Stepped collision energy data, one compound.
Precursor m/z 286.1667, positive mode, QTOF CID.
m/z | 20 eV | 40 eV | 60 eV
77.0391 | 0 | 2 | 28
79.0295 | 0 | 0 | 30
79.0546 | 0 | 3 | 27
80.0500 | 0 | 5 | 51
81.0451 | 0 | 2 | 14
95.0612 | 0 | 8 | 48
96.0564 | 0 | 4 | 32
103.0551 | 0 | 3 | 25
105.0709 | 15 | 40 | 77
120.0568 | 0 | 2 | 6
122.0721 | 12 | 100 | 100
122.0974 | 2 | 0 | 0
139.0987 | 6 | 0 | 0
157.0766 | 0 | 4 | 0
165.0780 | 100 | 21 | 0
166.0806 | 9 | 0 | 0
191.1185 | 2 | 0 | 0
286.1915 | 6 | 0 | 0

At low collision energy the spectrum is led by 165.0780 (C7H9N4O+); at high energy, 122.0721 (C6H8N3+) takes over.
1. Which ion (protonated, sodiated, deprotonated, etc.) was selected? [M+H]+
2. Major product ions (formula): 165.0780 C7H9N4O+; 122.0721 C6H8N3+; 105.0709 C8H9+; 103.0551 C8H7+; 96.0564 C4H6N3+; 81.0451 C4H5N2+; 79.0546 C6H7+; 79.0295 C4H3N2+
3. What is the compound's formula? C15H19N5O
4. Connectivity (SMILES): c1cnc(NCCNC(=O)NCc2ccc(C)cc2)nc1
5. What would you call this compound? 3-[(4-methylphenyl)methyl]-1-{2-[(pyrimidin-2-yl)amino]ethyl}urea
